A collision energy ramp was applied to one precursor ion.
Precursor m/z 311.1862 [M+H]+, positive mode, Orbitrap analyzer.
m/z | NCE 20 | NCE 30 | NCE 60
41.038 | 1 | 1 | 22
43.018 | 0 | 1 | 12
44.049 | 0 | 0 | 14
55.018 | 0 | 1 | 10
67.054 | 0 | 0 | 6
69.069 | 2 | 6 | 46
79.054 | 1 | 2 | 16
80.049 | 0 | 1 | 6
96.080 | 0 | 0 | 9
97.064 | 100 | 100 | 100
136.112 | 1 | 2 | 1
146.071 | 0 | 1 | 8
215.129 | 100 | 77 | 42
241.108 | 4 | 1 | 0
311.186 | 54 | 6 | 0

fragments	215.129 C12H15N4+, 97.064 C6H9O+, 79.054 C6H7+, 69.069 C5H9+, 55.018 C3H3O+, 44.049 C2H6N+, 43.018 C2H3O+, 41.038 C3H5+
formula	C18H22N4O
smiles	CC1(C)CC1C(=O)N1CC2CN(c3ccc(C#N)cn3)CC2C1
